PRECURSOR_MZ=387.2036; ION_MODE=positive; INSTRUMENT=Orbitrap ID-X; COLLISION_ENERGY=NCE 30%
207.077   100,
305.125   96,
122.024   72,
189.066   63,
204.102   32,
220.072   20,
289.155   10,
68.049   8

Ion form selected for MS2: [M+H]+. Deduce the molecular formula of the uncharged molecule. C20H26N4O4. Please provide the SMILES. CCc1nnc(C2CC(O)CN2C(=O)c2ccnc(OC3CCCCC3)c2)o1. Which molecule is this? (3R,5R)-1-[2-(cyclohexyloxy)pyridine-4-carbonyl]-5-(5-ethyl-1,3,4-oxadiazol-2-yl)pyrrolidin-3-ol.
